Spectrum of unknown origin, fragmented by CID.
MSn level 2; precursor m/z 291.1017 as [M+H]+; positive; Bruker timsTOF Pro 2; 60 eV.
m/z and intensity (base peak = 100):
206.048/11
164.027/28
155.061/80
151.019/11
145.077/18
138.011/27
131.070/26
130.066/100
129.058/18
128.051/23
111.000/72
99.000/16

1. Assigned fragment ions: 206.048 C10H9ClN3+, 111.000 C6H4Cl+
2. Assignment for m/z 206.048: C10H9ClN3+
3. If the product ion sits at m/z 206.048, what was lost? C4H7NO
4. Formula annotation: C14H15ClN4O
5. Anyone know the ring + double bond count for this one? 9
6. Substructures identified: urea, benzene ring, pyrazole, aryl chloride
7. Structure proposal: C=CCNC(=O)Nc1nn(-c2ccc(Cl)cc2)cc1C
